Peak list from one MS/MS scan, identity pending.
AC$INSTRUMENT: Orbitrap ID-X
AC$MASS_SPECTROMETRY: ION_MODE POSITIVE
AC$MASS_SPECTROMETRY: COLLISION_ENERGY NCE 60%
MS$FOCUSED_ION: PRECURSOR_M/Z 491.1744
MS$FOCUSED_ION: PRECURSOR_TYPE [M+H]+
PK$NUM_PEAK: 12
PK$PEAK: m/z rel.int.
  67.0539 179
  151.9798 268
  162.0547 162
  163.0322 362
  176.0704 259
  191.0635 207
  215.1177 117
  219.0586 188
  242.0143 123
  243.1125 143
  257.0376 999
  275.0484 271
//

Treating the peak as [M+H]+ leaves a neutral of 491.1744 - 1.0073 = 490.1671 Da.
Accurate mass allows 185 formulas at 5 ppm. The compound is C26H26N4O4S (-0.7 ppm, 16 rings plus double bonds).
Subformula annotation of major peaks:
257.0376 C13H9N2O2S+, loss of C13H18N2O2
242.0143 C12H6N2O2S+, loss of C14H21N2O2
219.0586 C11H11N2OS+, loss of C15H16N2O3
215.1177 C13H15N2O+, loss of C13H12N2O3S
176.0704 C10H10NO2+, loss of C16H17N3O2S
162.0547 C9H8NO2+, loss of C17H19N3O2S
67.0539 C5H7+, loss of C21H20N4O4S
Hit: N-(3-METHOXYPHENYL)-1-[3-(3-METHOXYPHENYL)-4-OXO-3H,4H-THIENO[3,2-D]PYRIMIDIN-2-YL]PIPERIDINE-3-CARBOXAMIDE, C26H26N4O4S, n1c(N2CCCC(C(=O)Nc3cccc(OC)c3)C2)n(-c2cccc(OC)c2)c(=O)c2sccc12
Assigned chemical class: Organoheterocyclic compounds > Thienopyrimidines
